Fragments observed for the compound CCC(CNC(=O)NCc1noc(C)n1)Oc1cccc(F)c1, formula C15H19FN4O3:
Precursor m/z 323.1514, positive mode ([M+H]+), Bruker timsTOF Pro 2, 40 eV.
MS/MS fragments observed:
114.0666 | 100 (C4H8N3O+)
72.0812 | 43 (C4H10N+)
113.0406 | 8 (C6H6FO+)
125.0401 | 8 (C7H6FO+)
72.0560 | 8 (C2H6N3+)
140.0463 | 7
97.0397 | 5 (C4H5N2O+)
182.0962 | 5
Collision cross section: 173.4
